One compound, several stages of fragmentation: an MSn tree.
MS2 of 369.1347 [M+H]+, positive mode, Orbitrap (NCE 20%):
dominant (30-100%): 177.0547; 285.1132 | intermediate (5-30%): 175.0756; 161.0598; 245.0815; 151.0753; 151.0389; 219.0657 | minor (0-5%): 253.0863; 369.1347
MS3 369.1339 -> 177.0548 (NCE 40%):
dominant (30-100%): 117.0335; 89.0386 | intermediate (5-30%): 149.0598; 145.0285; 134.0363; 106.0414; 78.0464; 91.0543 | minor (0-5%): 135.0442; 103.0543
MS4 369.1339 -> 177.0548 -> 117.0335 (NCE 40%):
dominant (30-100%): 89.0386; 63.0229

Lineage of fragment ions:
C21H21O6+ -(C11H12O3)-> C10H9O3+ -(C2H4O2)-> C8H5O+
What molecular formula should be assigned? C21H20O6
Biosynthetic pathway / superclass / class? Shikimates and Phenylpropanoids > Diarylheptanoids > Linear diarylheptanoids
Molecule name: curcumin
Compound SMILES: COc1cc(C=CC(=O)CC(=O)C=Cc2ccc(O)c(OC)c2)ccc1O
Found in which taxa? Curcuma longa, Curcuma xanthorrhiza and others
